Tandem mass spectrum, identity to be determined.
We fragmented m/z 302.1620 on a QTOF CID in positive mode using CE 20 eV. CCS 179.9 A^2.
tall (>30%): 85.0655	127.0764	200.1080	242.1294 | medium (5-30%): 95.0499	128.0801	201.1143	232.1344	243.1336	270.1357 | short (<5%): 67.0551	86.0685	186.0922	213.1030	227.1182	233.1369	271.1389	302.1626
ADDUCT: [M+H]+
NEUTRAL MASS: 301.1539
PRECURSOR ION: C15H20N5O2+
FRAGMENTS: 200.1080 C13H14NO+, 127.0764 C7H11O2+, 85.0655 C5H9O+
FORMULA: C15H19N5O2
RDBE: 9
GROUPS: amide, methoxy, benzene ring
SMILES: COCCC1(C(=O)Nc2ccc(Cc3nnn[nH]3)cc2)CC1
NAME: 1-(2-methoxyethyl)-N-{4-[(1H-1,2,3,4-tetrazol-5-yl)methyl]phenyl}cyclopropane-1-carboxamide
